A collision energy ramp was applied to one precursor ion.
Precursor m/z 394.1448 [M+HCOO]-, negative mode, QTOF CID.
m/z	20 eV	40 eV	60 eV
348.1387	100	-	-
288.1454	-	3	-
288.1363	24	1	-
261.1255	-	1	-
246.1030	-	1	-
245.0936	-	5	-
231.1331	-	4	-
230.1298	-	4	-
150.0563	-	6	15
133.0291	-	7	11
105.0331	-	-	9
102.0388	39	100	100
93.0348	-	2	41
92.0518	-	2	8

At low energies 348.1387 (C17H22N3O3S-) dominates the spectrum; 102.0388 (C4H8NS-) does so at high energies.
- Annotate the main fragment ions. 348.1387 C17H22N3O3S-; 288.1363 C15H18N3O3-; 150.0563 C8H8NO2-; 133.0291 C8H5O2-; 102.0388 C4H8NS-; 93.0348 C6H5O-
- Neutral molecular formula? C17H23N3O3S
- Write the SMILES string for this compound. O=C(COc1ccccc1)N1CCC(NC(=O)N2CCSCC2)C1
